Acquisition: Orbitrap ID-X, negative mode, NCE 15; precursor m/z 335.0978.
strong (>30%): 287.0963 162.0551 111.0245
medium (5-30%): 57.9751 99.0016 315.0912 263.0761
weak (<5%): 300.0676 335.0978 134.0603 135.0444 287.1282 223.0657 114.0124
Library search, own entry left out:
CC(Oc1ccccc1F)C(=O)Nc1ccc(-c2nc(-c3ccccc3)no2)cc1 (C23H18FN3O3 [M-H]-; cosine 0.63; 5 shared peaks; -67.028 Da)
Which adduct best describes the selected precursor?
[M-H]-
Formulas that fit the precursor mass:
C12H21ClF4N2S (+0.2 ppm), C15H17FN4O2S (-1.6 ppm), C9H20Cl2F2N6O (+2.1 ppm), C15H14F6N2 (-3.1 ppm), C9H17ClN8O4 (-3.1 ppm); 39 CHNOPSFCl formulas within 5 ppm
What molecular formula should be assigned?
C15H17FN4O2S
Single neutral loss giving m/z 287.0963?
CHFO
Deduced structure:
c1(C)nnc(N2CC(NC(=O)C(C)Oc3ccccc3F)C2)s1
